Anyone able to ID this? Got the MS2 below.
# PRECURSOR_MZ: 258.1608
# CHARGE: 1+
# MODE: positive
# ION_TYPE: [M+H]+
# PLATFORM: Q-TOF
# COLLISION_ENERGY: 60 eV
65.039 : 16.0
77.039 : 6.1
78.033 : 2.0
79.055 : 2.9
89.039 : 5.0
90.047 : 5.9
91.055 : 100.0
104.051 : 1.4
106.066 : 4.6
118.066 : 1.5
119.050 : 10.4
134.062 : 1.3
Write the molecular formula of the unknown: C15H19N3O. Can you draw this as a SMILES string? CCNC(=O)c1cccc(Cn2nc(C)cc2C)c1.
